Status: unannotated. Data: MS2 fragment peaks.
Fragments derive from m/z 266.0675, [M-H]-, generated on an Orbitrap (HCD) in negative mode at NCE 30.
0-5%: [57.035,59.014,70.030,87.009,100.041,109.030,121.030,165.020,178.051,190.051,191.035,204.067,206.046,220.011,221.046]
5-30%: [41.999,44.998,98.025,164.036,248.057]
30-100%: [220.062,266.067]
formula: C12H13NO6
smiles: CC(O)(CNC(=O)c1ccc2c(c1)OCO2)C(=O)O
